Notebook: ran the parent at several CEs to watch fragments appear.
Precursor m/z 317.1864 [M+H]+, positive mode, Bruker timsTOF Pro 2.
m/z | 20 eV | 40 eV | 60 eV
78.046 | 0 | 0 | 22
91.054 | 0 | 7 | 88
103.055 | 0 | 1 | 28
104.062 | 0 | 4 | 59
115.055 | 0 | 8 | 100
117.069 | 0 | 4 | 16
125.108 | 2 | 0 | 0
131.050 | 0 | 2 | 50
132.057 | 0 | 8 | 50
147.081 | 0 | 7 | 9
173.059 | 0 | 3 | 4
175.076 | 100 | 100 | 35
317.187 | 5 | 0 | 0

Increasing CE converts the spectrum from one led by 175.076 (C11H11O2+) to one led by 115.055 (C9H7+).
formula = C18H24N2O3
smiles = COc1ccc(C(=O)NC2CCC(=O)NC2(C)C)cc1C1CC1
